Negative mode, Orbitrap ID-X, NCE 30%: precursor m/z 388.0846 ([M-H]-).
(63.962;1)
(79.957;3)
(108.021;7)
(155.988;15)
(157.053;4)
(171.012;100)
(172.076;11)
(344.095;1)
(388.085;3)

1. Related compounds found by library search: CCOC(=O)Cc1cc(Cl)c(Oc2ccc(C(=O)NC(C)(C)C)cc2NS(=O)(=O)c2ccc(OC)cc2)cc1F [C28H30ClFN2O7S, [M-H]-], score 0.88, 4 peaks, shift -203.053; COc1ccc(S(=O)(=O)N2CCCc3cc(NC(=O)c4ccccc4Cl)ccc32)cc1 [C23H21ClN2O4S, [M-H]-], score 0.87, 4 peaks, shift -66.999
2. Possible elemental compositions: C13H20N5O5PS (-1.0 ppm), C17H18F3NO4S (+2.6 ppm), C19H19NO6S (-3.7 ppm), C13H17F2N7OS2 (+3.8 ppm); 73 CHNOPSFCl formulas within 5 ppm
3. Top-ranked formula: C19H19NO6S
4. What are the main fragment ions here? 172.076 C11H10NO-, 171.012 C7H7O3S-, 155.988 C6H4O3S-
5. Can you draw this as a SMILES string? c1(S(=O)(=O)n2cc(CCC(=O)O)c3cc(OC)ccc32)ccc(OC)cc1
6. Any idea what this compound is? Indeglitazar
